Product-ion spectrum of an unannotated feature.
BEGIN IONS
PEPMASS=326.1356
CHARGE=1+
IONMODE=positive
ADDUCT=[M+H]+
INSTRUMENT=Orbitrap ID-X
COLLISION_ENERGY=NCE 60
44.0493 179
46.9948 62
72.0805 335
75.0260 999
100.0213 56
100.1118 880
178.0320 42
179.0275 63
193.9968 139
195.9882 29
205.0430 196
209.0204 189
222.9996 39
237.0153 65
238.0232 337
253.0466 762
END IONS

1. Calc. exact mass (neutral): 325.1283
2. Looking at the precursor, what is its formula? C15H24N3OS2+
3. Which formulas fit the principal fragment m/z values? 253.0466 C11H13N2OS2+; 238.0232 C10H10N2OS2+; 209.0204 C9H9N2S2+; 205.0430 C10H9N2OS+; 193.9968 C8H6N2S2+; 100.1118 C6H14N+; 72.0805 C4H10N+; 44.0493 C2H6N+
4. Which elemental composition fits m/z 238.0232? C10H10N2OS2+
5. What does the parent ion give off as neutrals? C4H11N (diethylamine) to 253.0466
6. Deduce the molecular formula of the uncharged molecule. C15H23N3OS2
7. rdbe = 6
8. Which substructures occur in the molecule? tertiary amine; thioether; thiophene; pyrimidine
9. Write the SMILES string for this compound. CCN(CC)CCOc1nc(SC)nc2sc(C)c(C)c12
